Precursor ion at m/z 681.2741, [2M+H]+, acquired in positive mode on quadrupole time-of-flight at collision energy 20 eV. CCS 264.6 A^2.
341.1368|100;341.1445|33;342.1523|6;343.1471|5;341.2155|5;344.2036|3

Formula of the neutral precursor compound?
C18H17FN4O2
Total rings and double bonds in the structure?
12
